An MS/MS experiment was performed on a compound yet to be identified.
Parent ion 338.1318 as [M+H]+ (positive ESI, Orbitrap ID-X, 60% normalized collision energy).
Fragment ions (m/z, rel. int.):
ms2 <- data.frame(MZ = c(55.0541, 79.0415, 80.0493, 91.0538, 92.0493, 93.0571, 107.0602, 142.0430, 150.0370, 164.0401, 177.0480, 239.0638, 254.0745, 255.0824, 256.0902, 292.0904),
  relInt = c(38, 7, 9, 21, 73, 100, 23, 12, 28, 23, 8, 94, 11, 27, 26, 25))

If [M+H]+ is correct, the neutral compound is 338.1318 - 1.0073 = 337.1245 Da.
Candidate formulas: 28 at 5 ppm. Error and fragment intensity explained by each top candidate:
C9H17F2N9OS +0.1 ppm, 100%
C11H15N9O4 -0.5 ppm, 98%
C19H19N3OS -1.1 ppm, 100%
C12H16FN9S +3.5 ppm, 100%
Both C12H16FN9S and C19H19N3OS rationalize the MS/MS pattern to the same extent, and the correct formula is C19H19N3OS (-1.1 ppm, RDBE 12).
Fragments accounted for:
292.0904 C17H14N3S+, loss of C2H6O
256.0902 C14H14N3S+, loss of C5H6O
239.0638 C14H11N2S+, loss of C5H9NO
150.0370 C8H8NS+, loss of C11H12N2O
93.0571 C6H7N+, loss of C13H13N2OS
92.0493 C6H6N+, loss of C13H14N2OS
55.0541 C4H7+, loss of C15H13N3OS
Fragment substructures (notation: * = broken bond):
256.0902 *N(Cc1cccnc1)c1nc2c(C)cccc2s1
150.0370 *c1nc2c(C)cccc2s1
93.0571 *Cc1cccnc1
92.0493 *Cc1cccnc1
The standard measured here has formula C19H19N3OS and structure Cc1cccc2sc(N(Cc3cccnc3)C(=O)C3CCC3)nc12.
